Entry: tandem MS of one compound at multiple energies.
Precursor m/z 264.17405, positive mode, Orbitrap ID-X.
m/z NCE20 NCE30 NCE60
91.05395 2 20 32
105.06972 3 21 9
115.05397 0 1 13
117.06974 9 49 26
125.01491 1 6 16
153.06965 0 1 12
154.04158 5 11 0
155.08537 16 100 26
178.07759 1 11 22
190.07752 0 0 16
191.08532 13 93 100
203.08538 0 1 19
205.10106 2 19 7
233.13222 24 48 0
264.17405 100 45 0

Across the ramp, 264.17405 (C19H22N+) is the base peak at the low end and 191.08532 (C15H11+) at the high end.
Which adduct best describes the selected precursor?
[M+H]+
What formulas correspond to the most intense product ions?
233.13222 C18H17+, 205.10106 C16H13+, 203.08538 C16H11+, 191.08532 C15H11+, 190.07752 C15H10+, 178.07759 C14H10+, 155.08537 C12H11+, 153.06965 C12H9+
Empirical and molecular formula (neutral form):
C19H21N
Class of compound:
Dibenzocycloheptenes
Any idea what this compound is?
protriptyline
Inferred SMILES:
CNCCCC1c2ccccc2C=Cc2ccccc21
